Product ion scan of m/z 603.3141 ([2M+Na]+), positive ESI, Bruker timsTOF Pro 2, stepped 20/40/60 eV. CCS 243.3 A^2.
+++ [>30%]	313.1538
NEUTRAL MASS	290.1630
FORMULA	C16H22N2O3
